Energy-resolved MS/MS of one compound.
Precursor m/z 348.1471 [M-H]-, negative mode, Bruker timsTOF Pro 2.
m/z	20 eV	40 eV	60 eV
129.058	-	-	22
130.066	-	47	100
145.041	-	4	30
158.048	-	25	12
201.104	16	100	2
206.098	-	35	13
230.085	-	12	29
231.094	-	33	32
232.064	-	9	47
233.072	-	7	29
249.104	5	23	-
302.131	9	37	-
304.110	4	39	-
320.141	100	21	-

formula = C19H19N5O2
smiles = CCNC(=O)c1ccc(NC(=O)c2ccccc2-n2ccnn2)c(C)c1
